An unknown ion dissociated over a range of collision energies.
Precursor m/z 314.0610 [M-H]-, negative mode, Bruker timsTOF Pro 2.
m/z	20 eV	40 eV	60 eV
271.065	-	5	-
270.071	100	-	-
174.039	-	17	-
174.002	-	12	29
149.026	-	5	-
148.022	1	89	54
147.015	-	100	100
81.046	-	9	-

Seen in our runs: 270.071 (C14H12N3OS-) tops the low-energy scan, 147.015 (C8H5NS-) tops the high-energy scan.
Exercise: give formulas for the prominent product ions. 270.071 C14H12N3OS-; 174.002 C9H4NOS-; 148.022 C8H6NS-; 147.015 C8H5NS-. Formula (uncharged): C15H13N3O3S. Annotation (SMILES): OC(=O)c1cc2cc(NC(=O)c3cnn(C)c3C)ccc2s1. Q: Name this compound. 5-(1,5-dimethyl-1H-pyrazole-4-amido)-1-benzothiophene-2-carboxylic acid.
